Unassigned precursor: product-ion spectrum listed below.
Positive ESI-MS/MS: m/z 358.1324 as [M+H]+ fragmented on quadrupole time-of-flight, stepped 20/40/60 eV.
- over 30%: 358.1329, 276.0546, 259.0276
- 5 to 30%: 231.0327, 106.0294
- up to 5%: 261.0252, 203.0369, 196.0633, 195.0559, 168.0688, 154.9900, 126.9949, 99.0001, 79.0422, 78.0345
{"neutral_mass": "357.1244", "fragments": "259.0276 C13H8ClN2O2+; 231.0327 C12H8ClN2O+; 106.0294 C6H4NO+", "formula": "C19H20ClN3O2", "groups": "amide; benzene ring; pyridine; aryl chloride", "smiles": "O=C(Nc1ccc(Cl)c(C(=O)NC2CCCCC2)c1)c1ccncc1"}
